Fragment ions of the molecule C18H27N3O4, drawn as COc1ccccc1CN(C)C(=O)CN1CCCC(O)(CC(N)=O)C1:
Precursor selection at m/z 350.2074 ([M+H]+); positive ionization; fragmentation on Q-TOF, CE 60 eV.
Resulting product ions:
major, > 30 %: [91.0547 96.0814 112.0762 136.0764]
moderate, 5–30 %: [79.0551 81.0707 82.0659 108.0813 110.0968 121.0653 124.0762 153.1029]
CCS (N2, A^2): 184.6
